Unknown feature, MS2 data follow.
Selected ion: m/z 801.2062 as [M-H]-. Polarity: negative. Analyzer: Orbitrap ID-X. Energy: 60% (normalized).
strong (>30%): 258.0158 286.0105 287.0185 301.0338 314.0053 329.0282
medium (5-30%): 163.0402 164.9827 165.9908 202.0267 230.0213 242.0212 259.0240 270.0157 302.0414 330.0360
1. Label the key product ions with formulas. 329.0282 C16H9O8-; 301.0338 C15H9O7-; 163.0402 C9H7O3-
2. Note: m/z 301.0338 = C15H9O7-
3. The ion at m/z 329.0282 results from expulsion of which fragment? C18H32O14
4. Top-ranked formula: C34H42O22
5. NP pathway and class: Shikimates and Phenylpropanoids / Flavonoids
6. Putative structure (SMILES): c1(OC)c(O)cc2oc(-c3ccc(O)c(OC)c3)c(OC3OC(COC4OC(CO)C(O)C(O)C4O)C(O)C(O)C3OC3OCC(O)(CO)C3O)c(=O)c2c1O
7. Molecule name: 3-O-[b-D-Apiofuranosyl-(1-2)-[b-D-glucopyranosyl-(
8. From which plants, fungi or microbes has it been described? Spinacia oleracea
